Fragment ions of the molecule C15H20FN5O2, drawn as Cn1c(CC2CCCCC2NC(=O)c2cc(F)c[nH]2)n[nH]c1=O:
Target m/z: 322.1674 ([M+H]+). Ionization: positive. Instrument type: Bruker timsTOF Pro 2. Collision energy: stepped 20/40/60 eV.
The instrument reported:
[
194.129   100.0 C10H16N3O+
211.156   47.3 C10H19N4O+
322.167   41.9 C15H21FN5O2+
237.135   32.9 C11H17N4O2+
81.070   28.7 C6H9+
112.051   25.1
114.067   12.3 C4H8N3O+
112.020   11.1 C5H3FNO+
113.059   10.1
79.055   7.3 C6H7+
84.025   4.1 C4H3FN+
126.067   3.4
]
